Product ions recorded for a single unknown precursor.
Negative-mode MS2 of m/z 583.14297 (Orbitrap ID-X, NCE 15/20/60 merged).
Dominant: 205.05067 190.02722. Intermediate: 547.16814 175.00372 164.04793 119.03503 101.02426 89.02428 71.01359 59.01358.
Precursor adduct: [M+Cl]-
Which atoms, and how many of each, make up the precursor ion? C23H32ClO15-
Exercise: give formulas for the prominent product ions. 547.16814 C23H31O15-; 205.05067 C11H9O4-; 190.02722 C10H6O4-; 164.04793 C9H8O3-; 101.02426 C4H5O3-; 89.02428 C3H5O3-; 71.01359 C3H3O2-; 59.01358 C2H3O2-
Which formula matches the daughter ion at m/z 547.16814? C23H31O15-
Marker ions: 59.01358 = acetate or sugar cross-ring ion
Neutral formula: C23H32O15
Hydrogen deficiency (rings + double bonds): 8
Superclass/class: Cinnamic acids and derivatives / Hydroxycinnamic acids and derivatives
Present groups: ester, phenol, alcohol, methoxy, glycoside, benzene ring
Which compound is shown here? Sibiricose A6
Can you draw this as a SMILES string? COc1cc(C=CC(=O)OC2C(O)C(CO)OC2(CO)OC2OC(CO)C(O)C(O)C2O)cc(OC)c1O
Which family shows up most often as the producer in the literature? Polygalaceae
